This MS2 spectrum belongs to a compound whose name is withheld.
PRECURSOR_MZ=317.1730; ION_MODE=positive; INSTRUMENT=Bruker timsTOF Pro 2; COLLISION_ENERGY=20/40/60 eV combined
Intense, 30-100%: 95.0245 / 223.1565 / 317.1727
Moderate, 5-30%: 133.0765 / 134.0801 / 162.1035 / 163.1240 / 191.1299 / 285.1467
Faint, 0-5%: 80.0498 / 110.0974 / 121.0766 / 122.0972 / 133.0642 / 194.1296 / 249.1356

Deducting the [M+H]+ adduct from the precursor gives 317.1730 - 1.0073 = 316.1657 Da.
Note: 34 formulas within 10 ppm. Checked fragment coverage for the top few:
C12H21FN6O3 -0.6 ppm, 99%
C13H25N4O3P -2.2 ppm, 92%
C15H20N6O2 +3.0 ppm, 100%
C14H24N2O6 +7.2 ppm, 92%
best_formula=C15H20N6O2 ppm_error=+3.0 rdbe=9
Product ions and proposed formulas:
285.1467 C14H17N6O+, loss of methanol (CH4O)
249.1356 C12H17N4O2+, loss of C3H4N2
223.1565 C11H19N4O+, loss of C4H2N2O
194.1296 C10H16N3O+, loss of C5H5N3O
191.1299 C10H15N4+, loss of C5H6N2O2
162.1035 C9H12N3+, loss of C6H9N3O2
133.0765 C8H9N2+, loss of C7H12N4O2
110.0974 C7H12N+, loss of C8H9N5O2
95.0245 C4H3N2O+, loss of C11H18N4O
Rough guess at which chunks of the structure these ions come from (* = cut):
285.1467 *Cc1n[nH]c(C2CN(C(=O)c3cn[nH]c3)CC2C2CC2)n1
249.1356 *C(=O)N1CC(c2nc(COC)n[nH]2)C(C2CC2)C1
223.1565 *N1CC(c2nc(COC)n[nH]2)C(C2CC2)C1
191.1299 *Cc1n[nH]c(C2CN(*)CC2C2CC2)n1
The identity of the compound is COCc1n[nH]c(C2CN(C(=O)c3cn[nH]c3)CC2C2CC2)n1, formula C15H20N6O2.
